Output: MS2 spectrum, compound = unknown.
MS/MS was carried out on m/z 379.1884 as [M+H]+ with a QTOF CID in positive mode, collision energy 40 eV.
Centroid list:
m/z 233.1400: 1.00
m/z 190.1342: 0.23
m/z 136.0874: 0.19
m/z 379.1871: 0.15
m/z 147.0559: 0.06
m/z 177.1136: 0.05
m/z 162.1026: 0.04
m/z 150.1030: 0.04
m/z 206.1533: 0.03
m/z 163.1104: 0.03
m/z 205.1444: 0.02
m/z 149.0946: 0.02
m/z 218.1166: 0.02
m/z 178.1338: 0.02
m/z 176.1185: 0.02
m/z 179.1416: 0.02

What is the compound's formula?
C20H22N6O2
Can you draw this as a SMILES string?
CCc1cc(N2CCC(NC(=O)c3cc(-c4cccnc4)on3)CC2)ncn1
